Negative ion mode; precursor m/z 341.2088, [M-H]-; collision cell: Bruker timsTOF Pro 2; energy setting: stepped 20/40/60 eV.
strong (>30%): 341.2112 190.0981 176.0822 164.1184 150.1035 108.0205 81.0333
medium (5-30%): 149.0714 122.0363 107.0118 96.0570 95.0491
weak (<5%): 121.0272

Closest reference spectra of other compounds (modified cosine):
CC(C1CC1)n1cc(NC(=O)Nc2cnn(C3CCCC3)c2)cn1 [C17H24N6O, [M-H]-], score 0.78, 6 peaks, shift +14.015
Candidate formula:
C18H26N6O
Q: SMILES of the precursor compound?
Cc1c(NC(=O)Nc2cnn(C(C)C3CC3)c2)cnn1C1CCCC1
